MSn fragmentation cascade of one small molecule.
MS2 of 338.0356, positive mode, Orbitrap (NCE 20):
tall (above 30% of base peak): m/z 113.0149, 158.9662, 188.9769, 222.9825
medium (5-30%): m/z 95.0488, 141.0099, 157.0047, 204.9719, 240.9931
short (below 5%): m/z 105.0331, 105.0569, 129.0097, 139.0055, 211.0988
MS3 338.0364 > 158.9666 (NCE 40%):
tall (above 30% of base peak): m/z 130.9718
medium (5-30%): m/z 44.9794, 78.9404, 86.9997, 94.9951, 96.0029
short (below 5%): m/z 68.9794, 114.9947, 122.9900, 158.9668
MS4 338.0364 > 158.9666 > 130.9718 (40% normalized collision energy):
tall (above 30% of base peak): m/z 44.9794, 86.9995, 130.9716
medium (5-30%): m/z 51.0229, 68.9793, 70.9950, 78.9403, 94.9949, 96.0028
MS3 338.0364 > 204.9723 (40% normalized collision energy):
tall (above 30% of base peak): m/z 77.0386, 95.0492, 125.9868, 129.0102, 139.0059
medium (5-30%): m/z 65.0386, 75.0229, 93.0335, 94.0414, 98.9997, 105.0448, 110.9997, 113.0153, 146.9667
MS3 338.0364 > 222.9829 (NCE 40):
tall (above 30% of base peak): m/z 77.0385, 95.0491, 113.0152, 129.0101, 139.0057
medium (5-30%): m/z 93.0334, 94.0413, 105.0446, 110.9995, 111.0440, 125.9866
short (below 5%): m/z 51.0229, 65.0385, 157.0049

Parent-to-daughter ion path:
C14H13ClN3O3S+ -(C8H9N3O2)-> C6H4ClOS+ -(CO)-> C5H4ClS+
C14H13ClN3O3S+ -(C7H7N3)-> C7H6ClO3S+
Q: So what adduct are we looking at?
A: [M+H]+
Q: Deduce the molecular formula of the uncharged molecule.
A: C14H12ClN3O3S
Q: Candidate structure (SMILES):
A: COc1ccc(Cl)cc1S(=O)(=O)n1nnc2cc(C)ccc21
